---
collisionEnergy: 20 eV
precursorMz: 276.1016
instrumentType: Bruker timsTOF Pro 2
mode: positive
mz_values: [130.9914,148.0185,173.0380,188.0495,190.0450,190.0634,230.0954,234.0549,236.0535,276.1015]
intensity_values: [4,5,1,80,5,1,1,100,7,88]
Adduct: [M+H]+
Precursor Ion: C10H18N3O4S+
Fragments: 234.0549 C7H12N3O4S+; 188.0495 C6H10N3O2S+; 148.0185 C3H6N3O2S+; 130.9914 C3H3N2O2S+
Neutral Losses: C3H6 (propene) to 234.0549, C4H8O2 (C4H8O2) to 188.0495
Formula: C10H17N3O4S
Rdbe: 4
Groups: carboxylic acid, sulfonamide, pyrazole
Smiles: c1nn(C(C)C)cc1S(=O)(=O)NC(C)(C)C(=O)O
